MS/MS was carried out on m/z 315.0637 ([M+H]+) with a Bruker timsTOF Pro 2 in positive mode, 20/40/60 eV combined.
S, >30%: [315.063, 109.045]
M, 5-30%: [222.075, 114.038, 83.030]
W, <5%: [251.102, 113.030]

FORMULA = C13H15FN2O2S2
SMILES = Cc1cnc(CCNS(=O)(=O)Cc2cccc(F)c2)s1
NAME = 1-(3-fluorophenyl)-N-[2-(5-methyl-1,3-thiazol-2-yl)ethyl]methanesulfonamide
